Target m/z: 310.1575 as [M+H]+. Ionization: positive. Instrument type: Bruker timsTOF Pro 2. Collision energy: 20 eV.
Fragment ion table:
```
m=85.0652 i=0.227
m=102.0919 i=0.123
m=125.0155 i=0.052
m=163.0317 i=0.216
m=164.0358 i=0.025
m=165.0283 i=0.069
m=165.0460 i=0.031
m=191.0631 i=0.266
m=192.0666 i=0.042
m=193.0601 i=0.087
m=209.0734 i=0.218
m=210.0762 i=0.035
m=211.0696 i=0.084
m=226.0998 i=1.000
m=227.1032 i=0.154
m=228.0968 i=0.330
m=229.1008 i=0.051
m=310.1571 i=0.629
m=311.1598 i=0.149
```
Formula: C17H24ClNO2
Smiles: CC(C)CC(=O)NCC1(c2ccc(Cl)cc2)CCOCC1
